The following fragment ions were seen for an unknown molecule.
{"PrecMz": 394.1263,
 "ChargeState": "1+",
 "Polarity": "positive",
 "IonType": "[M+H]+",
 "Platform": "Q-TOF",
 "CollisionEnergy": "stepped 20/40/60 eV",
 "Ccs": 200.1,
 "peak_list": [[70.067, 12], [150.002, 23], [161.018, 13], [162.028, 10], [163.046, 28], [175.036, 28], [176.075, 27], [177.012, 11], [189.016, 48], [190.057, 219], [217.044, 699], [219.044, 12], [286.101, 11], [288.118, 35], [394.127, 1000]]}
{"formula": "C18H23N3O3S2", "smiles": "CCCS(=O)(=O)N1CCCC1C(=O)Nc1ccc2nc(C3CC3)sc2c1"}
